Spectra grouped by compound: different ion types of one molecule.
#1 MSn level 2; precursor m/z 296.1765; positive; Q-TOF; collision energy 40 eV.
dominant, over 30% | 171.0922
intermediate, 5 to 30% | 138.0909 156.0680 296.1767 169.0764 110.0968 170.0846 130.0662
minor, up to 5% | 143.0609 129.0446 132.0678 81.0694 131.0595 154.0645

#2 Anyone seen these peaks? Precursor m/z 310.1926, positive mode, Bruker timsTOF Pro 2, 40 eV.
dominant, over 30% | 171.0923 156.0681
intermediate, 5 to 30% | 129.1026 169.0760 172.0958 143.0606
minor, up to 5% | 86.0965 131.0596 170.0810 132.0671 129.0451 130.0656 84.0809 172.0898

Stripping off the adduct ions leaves 327.1954 from 296.1765 as [M+H-CH3OH]+; 327.1959 from 310.1926 as [M+H-H2O]+.
- What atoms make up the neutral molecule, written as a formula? C19H25N3O2
- Write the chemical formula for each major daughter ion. from the [M+H-H2O]+ precursor, 171.0923 C11H11N2+, 169.0760 C11H9N2+, 156.0681 C10H8N2+, 143.0606 C9H7N2+, 86.0965 C5H12N+
- Which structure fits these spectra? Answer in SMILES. COC(=O)C1CCC(NCc2nc3ccccc3n2C2CC2)CC1
